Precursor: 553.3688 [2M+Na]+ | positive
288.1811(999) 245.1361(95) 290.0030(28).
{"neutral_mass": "265.1903", "formula": "C13H23N5O", "smiles": "NCCn1cc(C(=O)NCCCC2CCCC2)nn1", "instrument": "Bruker timsTOF Pro 2", "collision_energy": "40 eV", "ccs": "260.5"}
